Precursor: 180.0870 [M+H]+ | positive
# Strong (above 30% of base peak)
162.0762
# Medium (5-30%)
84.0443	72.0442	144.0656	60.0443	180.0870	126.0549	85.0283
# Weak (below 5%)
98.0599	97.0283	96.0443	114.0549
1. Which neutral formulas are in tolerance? C6H13NO5 (+2.0 ppm), C7H17NS2 (-2.9 ppm)
2. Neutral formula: C6H13NO5
3. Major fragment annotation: 162.0762 C6H12NO4+; 144.0656 C6H10NO3+; 126.0549 C6H8NO2+; 98.0599 C5H8NO+; 85.0283 C4H5O2+; 84.0443 C4H6NO+; 72.0442 C3H6NO+; 60.0443 C2H6NO+
4. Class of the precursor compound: Carbohydrates and carbohydrate conjugates
5. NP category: Carbohydrates / Aminosugars and aminoglycosides / Aminosugars
6. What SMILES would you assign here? NC(C=O)C(O)C(O)C(O)CO
7. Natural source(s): Escherichia coli
8. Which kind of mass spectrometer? Orbitrap ID-X
9. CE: 15% (normalized)
